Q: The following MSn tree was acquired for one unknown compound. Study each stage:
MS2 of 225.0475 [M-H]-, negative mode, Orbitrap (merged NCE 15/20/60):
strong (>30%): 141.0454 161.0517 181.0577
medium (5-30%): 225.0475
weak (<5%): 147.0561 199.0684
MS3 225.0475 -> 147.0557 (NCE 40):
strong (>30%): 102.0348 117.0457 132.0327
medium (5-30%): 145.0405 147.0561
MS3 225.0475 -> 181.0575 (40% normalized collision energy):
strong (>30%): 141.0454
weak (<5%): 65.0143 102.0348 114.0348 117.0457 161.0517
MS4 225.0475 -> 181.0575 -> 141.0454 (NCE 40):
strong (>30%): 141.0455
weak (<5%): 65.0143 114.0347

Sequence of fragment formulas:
C10H7F2N2O2- -(CO2)-> C9H7F2N2- -(F2H2)-> C9H5N2-
Formula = C10H8F2N2O2
Smiles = Cn1c(C(F)(F)C(=O)O)nc2ccccc21
